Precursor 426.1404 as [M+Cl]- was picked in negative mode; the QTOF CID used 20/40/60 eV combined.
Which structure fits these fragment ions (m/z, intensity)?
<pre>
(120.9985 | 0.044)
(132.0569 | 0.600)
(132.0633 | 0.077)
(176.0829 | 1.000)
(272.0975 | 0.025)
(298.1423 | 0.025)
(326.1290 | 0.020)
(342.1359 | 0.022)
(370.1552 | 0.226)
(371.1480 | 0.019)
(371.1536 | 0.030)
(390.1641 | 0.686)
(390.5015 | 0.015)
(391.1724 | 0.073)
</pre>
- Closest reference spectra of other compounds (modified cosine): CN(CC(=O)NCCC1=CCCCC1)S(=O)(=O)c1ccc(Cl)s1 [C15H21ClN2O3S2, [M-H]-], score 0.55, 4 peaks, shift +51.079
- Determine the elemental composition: C20H23F2N3O3
- Substructures: amide, benzene ring, pyrazole, aryl fluoride
- Write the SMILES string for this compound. N(C(=O)c1n[nH]c2c1CC(C)OC2C)C1(c2ccc(F)cc2F)CCOCC1
